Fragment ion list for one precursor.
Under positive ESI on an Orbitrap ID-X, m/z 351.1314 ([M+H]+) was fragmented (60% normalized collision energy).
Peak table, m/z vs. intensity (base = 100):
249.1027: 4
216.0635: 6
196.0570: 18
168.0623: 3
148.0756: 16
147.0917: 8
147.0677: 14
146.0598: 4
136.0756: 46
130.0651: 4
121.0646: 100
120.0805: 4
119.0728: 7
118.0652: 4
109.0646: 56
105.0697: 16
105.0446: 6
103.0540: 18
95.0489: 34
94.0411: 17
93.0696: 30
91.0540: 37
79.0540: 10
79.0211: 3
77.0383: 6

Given [M+H]+, one obtains M = 351.1314 - 1.0073 = 350.1241 Da.
Only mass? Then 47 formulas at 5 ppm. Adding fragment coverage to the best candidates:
C18H17F3N2O2 -0.3 ppm, 99%
C16H14N8O2 +0.4 ppm, 99%
C16H22N4OS2 +1.8 ppm, 99%
C15H18N4O6 +4.3 ppm, 99%
Fragment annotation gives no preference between C18H17F3N2O2 and C16H14N8O2; C18H17F3N2O2 is the formula (-0.3 ppm, RDBE 10).
Can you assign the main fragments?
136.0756 C8H10NO+, loss of C10H8F3NO
109.0646 C7H9O+, loss of C11H9F3N2O
95.0489 C6H7O+, loss of C12H11F3N2O
93.0696 C7H9+, loss of C11H9F3N2O2
91.0540 C7H7+, loss of C11H11F3N2O2; benzyl/tropylium
Assigned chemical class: Benzenoids > Benzene and substituted derivatives > Anilides
In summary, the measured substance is N(N=Cc1cccc(OC)c1)(C(=O)C(F)(F)F)c1ccc(C)cc1C, of composition C18H17F3N2O2.
